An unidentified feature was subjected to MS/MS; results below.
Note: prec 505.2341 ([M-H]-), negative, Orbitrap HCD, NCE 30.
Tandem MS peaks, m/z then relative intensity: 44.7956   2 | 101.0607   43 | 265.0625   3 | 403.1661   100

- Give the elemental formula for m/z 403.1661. C23H28ClO4-
- Molecular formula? C28H39ClO6
- Calc. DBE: 9
- Name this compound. Cylindrol A4
- Write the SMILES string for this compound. CC(=CCc1c(O)c(Cl)c(C)c(C=O)c1O)C(CC1(C)C(C)CCC(=O)C1C)OC(=O)CC(C)C
- Has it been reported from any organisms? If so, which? Thelonectria lucida
